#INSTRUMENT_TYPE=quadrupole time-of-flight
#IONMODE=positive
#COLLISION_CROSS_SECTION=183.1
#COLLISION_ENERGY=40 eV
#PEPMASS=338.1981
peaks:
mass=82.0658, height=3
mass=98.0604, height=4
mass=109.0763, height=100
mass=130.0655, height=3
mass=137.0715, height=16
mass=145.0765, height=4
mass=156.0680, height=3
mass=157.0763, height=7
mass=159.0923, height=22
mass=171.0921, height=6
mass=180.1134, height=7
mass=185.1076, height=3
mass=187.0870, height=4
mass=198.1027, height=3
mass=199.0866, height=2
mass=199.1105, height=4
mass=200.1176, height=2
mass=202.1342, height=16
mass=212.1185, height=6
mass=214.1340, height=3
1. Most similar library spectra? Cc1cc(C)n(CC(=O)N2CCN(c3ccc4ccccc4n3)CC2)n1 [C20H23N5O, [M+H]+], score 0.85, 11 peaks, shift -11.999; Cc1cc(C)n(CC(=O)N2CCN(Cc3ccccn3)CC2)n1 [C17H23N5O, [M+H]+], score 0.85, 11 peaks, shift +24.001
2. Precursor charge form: [M+H]+
3. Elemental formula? C19H23N5O
4. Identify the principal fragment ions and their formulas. 202.1342 C12H16N3+; 180.1134 C9H14N3O+; 159.0923 C10H11N2+; 137.0715 C7H9N2O+; 109.0763 C6H9N2+
5. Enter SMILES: Cc1cc(C)n(CC(=O)N2CCN(c3cccc4[nH]ccc34)CC2)n1
6. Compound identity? 2-(3,5-dimethyl-1H-pyrazol-1-yl)-1-[4-(1H-indol-4-yl)piperazin-1-yl]ethan-1-one
